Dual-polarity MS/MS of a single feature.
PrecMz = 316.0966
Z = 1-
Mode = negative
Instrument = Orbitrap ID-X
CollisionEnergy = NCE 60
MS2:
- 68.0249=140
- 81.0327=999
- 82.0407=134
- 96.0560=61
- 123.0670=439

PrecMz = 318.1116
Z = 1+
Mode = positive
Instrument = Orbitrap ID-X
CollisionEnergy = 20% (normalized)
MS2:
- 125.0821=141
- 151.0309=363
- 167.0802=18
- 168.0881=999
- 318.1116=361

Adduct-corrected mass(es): 317.1039 from 316.0966 as [M-H]-, 317.1043 from 318.1116 as [M+H]+.
Q: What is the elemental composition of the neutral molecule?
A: C15H16ClN5O
Q: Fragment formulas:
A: from the [M+H]+ precursor, 168.0881 C6H10N5O+; 151.0309 C9H8Cl+; 125.0821 C5H9N4+
Q: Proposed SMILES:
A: O=C(NC1CCc2c(Cl)cccc21)N1CCn2cnnc2C1
